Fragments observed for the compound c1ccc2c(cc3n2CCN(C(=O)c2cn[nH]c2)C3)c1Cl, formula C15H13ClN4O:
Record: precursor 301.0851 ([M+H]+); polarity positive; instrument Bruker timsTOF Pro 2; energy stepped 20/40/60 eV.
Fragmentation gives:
intense: 95.024 [C4H3N2O+], 136.041 | moderate: 209.071, 207.066 [C12H7N4+], 301.086 [C15H14ClN4O+], 195.054
